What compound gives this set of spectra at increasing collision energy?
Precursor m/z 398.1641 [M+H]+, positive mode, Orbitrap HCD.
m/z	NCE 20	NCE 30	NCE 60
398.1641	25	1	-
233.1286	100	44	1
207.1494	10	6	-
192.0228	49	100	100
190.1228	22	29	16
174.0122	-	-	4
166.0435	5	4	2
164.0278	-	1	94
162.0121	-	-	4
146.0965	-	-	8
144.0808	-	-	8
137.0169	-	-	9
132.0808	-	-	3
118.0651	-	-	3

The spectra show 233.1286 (C13H17N2O2+) as the strongest signal at low energy, with 192.0228 (C8H6N3OS+) taking its place at high energy.
Fragmentation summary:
233.1286 C13H17N2O2+, 192.0228 C8H6N3OS+, 190.1228 C12H16NO+, 164.0278 C7H6N3S+
What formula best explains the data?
C20H23N5O2S
In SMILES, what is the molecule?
c1(CCNC(=O)c2sc3nccnc3c2NC)ccccc1N1CCOCC1
